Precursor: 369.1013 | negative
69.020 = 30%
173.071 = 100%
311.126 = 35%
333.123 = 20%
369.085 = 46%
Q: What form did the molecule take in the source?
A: [M+Cl]-
Q: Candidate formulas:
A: C20H18N2O3 (+0.5 ppm), C17H19FN2O4 (-3.0 ppm), C15H18F4N2O2 (+4.4 ppm); 30 CHNOPSFCl formulas within 5 ppm
Q: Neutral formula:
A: C20H18N2O3
Q: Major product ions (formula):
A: 173.071 C10H9N2O-
Q: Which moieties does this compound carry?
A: amide; benzene ring; furan
Q: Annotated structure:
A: Cc1ccc(NC(=O)c2ccco2)cc1NC(=O)Cc1ccccc1
Q: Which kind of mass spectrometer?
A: Orbitrap ID-X, MSn scans merged into one pseudo-MS2
Q: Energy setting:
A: stepped or merged NCE 15/20/40/60
